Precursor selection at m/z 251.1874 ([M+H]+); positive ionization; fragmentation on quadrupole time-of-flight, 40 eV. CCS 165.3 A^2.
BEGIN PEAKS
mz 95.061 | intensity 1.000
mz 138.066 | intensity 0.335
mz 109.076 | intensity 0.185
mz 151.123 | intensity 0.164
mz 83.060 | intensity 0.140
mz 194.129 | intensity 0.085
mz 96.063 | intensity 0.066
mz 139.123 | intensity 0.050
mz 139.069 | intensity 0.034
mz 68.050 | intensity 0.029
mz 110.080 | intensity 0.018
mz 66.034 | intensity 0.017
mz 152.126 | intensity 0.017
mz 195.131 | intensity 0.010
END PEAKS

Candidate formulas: C13H22N4O (+3.0 ppm), C11H27N2O2P (-3.6 ppm), C12H27ClN2O (-4.3 ppm), C12H26O5 (+8.4 ppm); 5 CHNOPSFCl formulas within 10 ppm
MolecularFormula: C13H22N4O
Present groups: urea; pyrazole
Putative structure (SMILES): CCCCn1cc(CNC(=O)NC2CC2)c(C)n1
Compound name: 1-[(1-butyl-3-methyl-1H-pyrazol-4-yl)methyl]-3-cyclopropylurea
